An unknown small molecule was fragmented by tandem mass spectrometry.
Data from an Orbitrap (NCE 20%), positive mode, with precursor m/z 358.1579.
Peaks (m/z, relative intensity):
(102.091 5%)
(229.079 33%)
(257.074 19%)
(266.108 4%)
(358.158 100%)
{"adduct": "[M+H]+", "formula": "C19H23N3O2S", "smiles": "C1Cc2sc(Nc3ccccc3)nc2C(C(=O)N2CCOC(C)C2)C1"}
